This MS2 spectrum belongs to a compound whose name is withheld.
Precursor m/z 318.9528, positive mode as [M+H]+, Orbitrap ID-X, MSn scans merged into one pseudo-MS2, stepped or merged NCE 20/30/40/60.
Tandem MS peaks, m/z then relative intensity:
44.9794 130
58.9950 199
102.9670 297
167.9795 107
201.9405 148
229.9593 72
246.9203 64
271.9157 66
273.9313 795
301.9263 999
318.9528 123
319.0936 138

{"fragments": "301.9263 C11H6Cl2NOS2+, 273.9313 C10H6Cl2NS2+, 229.9593 C9H6Cl2NS+, 58.9950 C2H3S+, 44.9794 CHS+", "neutral_losses": "H3N (ammonia) to 301.9263, CH3NO (formamide (or NH3 + CO)) to 273.9313", "formula": "C11H8Cl2N2OS2", "smiles": "NC(=O)CSc1nc(-c2ccc(Cl)cc2Cl)cs1"}
